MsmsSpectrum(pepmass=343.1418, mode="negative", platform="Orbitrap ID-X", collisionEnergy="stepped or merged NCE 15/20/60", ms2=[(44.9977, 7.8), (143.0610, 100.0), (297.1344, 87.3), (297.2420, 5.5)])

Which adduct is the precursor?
[M+HCOO]-
Which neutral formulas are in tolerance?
C16H18N4O2 (+2.1 ppm), C14H23N2O3P (-3.5 ppm), C13H22ClF3N2 (+4.1 ppm), C11H19ClN8 (+5.0 ppm); 15 CHNOPSFCl formulas within 5 ppm
MolecularFormula:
C16H18N4O2
Which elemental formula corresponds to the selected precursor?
C17H19N4O4-
Top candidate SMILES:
O=C(NCC(=O)N1CCCC1)Nc1ccc2cnccc2c1
